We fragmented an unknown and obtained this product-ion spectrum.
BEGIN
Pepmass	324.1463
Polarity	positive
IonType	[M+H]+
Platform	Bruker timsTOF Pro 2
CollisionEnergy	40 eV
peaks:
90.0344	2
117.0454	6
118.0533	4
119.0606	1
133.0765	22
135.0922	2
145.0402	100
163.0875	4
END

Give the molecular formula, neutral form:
C17H17N5O2
Compound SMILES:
O=C(NC1(c2ncccn2)CCOCC1)c1ccc2cccnn12
